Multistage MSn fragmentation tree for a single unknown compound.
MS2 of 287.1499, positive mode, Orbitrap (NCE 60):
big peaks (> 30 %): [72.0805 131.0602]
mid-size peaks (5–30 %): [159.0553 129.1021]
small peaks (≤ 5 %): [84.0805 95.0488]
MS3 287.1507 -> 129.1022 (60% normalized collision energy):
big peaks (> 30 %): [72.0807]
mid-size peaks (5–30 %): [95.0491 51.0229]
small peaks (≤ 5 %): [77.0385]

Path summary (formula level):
C15H19N4O2+ -(C9H6N2O)-> C6H13N2O+
Adduct: [M+H]+
Formula: C15H18N4O2
Smiles: C1CCCN1C(=O)CNC(=O)Cc1ccc2[nH]ncc2c1
